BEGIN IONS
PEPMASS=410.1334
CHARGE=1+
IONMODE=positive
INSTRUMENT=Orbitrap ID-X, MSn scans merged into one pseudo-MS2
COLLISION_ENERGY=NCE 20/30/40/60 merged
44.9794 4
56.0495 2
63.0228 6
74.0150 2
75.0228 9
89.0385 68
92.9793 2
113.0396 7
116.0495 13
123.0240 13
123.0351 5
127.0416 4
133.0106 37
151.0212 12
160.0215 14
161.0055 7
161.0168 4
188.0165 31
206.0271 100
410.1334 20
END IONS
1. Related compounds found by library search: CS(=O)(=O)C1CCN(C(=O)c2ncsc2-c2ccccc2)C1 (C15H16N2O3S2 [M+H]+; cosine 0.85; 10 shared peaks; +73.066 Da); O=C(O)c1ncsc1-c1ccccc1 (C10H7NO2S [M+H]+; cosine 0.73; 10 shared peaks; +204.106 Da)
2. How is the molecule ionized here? [M+H]+
3. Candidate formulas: C22H20FN3O2S (+0.2 ppm), C17H23F4N3S2 (-2.0 ppm), C13H26ClF2N3O5S (+2.8 ppm), C15H23ClF2N5O2P (+3.7 ppm); 89 CHNOPSFCl formulas within 5 ppm
4. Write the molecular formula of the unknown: C22H20FN3O2S
5. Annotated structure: O=C(c1cccc(F)c1)N1CCCN(C(=O)c2ncsc2-c2ccccc2)CC1
